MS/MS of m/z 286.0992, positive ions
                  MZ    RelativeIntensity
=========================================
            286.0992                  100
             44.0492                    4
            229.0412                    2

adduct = [M+H]+
neutral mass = 285.0920
candidate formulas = C17H16ClNO (-0.4 ppm), C9H20ClN3O3S (+1.9 ppm), C8H20N3O4PS (+2.5 ppm), C7H19N5O3S2 (-3.5 ppm), C13H17FNO3P (-3.8 ppm); 16 CHNOPSFCl formulas within 5 ppm
formula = C17H16ClNO
precursor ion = C17H17ClNO+
fragments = 44.0492 C2H6N+
rdbe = 10
class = Dibenzoxepines
smiles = CN1CC2c3ccccc3Oc3ccc(Cl)cc3C2C1
name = Asenapine
instrument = Orbitrap ID-X
collision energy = NCE 20
